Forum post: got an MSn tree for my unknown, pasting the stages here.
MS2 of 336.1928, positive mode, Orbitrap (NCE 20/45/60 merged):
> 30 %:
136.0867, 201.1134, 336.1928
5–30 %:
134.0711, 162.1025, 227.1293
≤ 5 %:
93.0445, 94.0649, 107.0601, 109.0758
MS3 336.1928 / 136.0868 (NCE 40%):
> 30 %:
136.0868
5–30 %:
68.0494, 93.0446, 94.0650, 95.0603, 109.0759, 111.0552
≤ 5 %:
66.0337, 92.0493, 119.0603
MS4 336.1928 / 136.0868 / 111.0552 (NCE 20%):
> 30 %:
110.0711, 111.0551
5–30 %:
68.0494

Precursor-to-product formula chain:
C18H22N7+, minus C11H12N4 gives C7H10N3+
1. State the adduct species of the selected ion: [M+H]+
2. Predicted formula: C18H21N7
3. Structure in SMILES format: Cc1ccnc(N2CCN(c3nccn4nc(C5CC5)cc34)CC2)n1
4. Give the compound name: 2-(4-{2-cyclopropylpyrazolo[1,5-a]pyrazin-4-yl}piperazin-1-yl)-4-methylpyrimidine
